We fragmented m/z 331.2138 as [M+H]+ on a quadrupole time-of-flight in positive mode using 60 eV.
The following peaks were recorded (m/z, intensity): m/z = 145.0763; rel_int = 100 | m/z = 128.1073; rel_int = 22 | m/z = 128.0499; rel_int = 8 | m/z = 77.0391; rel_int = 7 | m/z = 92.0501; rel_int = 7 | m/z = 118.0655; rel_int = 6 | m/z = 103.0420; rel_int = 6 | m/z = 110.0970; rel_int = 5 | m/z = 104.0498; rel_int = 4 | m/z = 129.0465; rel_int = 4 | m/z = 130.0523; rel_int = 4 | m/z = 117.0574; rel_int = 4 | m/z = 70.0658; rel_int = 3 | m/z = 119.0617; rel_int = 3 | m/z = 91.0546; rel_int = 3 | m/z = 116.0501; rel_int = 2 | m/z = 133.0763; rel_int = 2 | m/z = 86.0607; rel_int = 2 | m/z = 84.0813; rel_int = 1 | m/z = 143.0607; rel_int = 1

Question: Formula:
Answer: C18H26N4O2
Question: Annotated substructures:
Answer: amide; tertiary amine; benzene ring; morpholine; imidazole
Question: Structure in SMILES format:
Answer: CC1CN(C(=O)CN(C)Cc2nc3ccccc3n2C)CC(C)O1
